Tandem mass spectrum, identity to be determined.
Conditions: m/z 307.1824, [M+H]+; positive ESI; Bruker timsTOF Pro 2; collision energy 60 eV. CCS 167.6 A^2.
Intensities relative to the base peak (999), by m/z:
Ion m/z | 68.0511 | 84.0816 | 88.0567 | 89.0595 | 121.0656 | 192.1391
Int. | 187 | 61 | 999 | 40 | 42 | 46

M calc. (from [M+H]+): 307.1824 - 1.0073 = 306.1751 Da
formula_candidates=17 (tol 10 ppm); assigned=C17H23FN2O2; error=+2.5 ppm; rdbe=7
Assign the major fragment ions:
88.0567 C4H7FN+, loss of C13H17NO2
84.0816 C5H10N+, loss of C12H14FNO2; tetrahydropyridinium (piperidine type)
68.0511 C4H6N+, loss of C13H18FNO2
Each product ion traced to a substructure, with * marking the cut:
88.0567 *C1CC(F)CN1
84.0816 *C1CCN(*)CC1
68.0511 *C1CNC(*)C1
Hence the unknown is COc1cccc(C2CCN(C(=O)C3CC(F)CN3)CC2)c1, corresponding to C17H23FN2O2.
Closely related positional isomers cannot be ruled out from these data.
